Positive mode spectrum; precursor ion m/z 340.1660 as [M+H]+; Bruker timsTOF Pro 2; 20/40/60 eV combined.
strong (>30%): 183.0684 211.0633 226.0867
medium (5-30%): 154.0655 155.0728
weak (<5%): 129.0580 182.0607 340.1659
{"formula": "C19H21N3O3", "smiles": "COc1ccccc1Nc1ccccc1C(=O)N1CCC(C(N)=O)C1"}
